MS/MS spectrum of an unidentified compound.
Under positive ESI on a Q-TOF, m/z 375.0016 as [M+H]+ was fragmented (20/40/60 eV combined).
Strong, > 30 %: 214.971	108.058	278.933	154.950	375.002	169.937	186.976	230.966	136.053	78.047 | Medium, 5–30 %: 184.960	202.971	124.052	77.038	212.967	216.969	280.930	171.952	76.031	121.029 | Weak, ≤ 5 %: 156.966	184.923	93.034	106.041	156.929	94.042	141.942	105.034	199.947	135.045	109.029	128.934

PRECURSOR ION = C13H16BrN2O4S+
FORMULA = C13H15BrN2O4S
SMILES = Cc1cc(C)nn1S(=O)(=O)c1cc(OC)c(Br)cc1OC
NAME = 1-(4-bromo-2,5-dimethoxybenzenesulfonyl)-3,5-dimethyl-1H-pyrazole
